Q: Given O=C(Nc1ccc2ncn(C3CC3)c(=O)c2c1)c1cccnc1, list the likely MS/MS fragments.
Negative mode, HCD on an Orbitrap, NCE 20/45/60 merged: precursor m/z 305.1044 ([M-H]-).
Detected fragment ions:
ProductMz  Relative
-------------------
  41.9980         7
 185.0221         3
 186.0300        28
 226.0611         7
 264.0641         4
 305.1042       100
